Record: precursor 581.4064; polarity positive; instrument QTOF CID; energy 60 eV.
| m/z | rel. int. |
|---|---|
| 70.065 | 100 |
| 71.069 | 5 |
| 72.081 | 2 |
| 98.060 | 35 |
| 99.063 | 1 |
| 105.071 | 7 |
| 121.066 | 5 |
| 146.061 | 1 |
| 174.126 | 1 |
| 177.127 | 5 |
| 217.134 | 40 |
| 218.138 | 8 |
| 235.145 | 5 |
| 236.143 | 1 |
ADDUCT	[2M+H]+
FORMULA	C17H26N2O2
FRAGMENTS	217.134 C13H17N2O+; 98.060 C5H8NO+; 70.065 C4H8N+
DIAGNOSTIC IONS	70.065 = pyrrolinium (proline/pyrrolidine immonium)
RDBE	6
SMILES	CC(C)(C)OCc1cccc(CNC(=O)N2CCCC2)c1
